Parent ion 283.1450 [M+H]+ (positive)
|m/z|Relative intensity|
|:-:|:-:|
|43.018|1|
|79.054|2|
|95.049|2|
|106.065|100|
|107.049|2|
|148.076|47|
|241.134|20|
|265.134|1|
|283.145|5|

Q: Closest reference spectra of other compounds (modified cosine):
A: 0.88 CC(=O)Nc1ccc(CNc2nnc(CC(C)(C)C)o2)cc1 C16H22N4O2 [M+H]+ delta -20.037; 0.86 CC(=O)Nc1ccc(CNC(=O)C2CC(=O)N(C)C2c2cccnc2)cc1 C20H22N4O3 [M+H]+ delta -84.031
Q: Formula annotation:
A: C17H18N2O2
Q: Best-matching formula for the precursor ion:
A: C17H19N2O2+
Q: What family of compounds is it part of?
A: Diphenylmethanes
Q: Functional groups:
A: amide, benzene ring
Q: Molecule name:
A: 4',4''-Methylenebis(acetanilide)
Q: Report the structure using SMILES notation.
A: CC(=O)Nc1ccc(Cc2ccc(NC(C)=O)cc2)cc1
Q: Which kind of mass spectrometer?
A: Orbitrap ID-X, MSn scans merged into one pseudo-MS2
Q: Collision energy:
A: stepped or merged NCE 15/20/40/60
